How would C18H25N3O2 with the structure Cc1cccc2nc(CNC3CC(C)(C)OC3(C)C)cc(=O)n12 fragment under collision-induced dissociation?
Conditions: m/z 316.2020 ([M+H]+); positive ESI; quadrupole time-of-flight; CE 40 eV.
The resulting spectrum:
# s [>30%]
173.0717 [C10H9N2O+]
# m [5-30%]
109.1018 [C8H13+], 145.0767 [C9H9N2+]
# w [<5%]
67.0542 [C5H7+], 92.0497, 109.0764, 147.0902, 171.0796
CCS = 179.0
